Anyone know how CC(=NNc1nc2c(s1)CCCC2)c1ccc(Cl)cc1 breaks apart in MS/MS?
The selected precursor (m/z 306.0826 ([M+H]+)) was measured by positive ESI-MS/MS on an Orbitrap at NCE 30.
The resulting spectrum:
| m/z | intensidad | asignación |
| --- | --- | --- |
| 94.065 | 4 |  |
| 111.026 | 3 |  |
| 119.060 | 2 | C7H7N2+ |
| 126.037 | 39 | C6H8NS+ |
| 153.048 | 100 | C7H9N2S+ |
| 154.042 | 71 | C8H9ClN+ |
